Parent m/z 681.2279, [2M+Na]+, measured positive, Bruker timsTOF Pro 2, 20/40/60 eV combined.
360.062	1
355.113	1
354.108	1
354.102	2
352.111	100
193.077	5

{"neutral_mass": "329.1198", "formula": "C17H19N3O2S", "groups": "amide; benzene ring; thiazole", "smiles": "CC(C)c1nc(CCNC(=O)Cc2noc3ccccc23)cs1"}
